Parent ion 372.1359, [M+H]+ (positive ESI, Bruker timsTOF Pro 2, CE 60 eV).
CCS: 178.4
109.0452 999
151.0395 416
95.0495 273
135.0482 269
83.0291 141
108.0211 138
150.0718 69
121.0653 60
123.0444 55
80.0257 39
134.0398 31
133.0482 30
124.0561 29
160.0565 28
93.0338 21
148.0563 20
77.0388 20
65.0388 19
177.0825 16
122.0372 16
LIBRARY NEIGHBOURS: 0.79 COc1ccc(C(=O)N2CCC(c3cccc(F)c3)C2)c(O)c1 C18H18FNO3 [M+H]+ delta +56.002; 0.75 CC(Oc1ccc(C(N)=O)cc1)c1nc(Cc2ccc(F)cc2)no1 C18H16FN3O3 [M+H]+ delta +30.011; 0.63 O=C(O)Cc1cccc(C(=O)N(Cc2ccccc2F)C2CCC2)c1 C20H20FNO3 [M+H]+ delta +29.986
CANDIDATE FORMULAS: C19H18FN3O4 (+1.3 ppm), C10H23FN7O3PS (-5.0 ppm), C10H21F4N3O7 (-7.9 ppm), C10H22ClN7O6 (-9.1 ppm), C9H21F4N5O4S (+9.7 ppm); 97 CHNOPSFCl formulas within 10 ppm
FORMULA: C19H18FN3O4
FRAGMENTS: 151.0395 C8H7O3+, 109.0452 C7H6F+, 95.0495 C6H7O+
DIAGNOSTIC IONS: 109.0452 = fluorobenzyl
SMILES: COc1ccc(C(N)=O)c(OC(C)c2nc(Cc3ccc(F)cc3)no2)c1
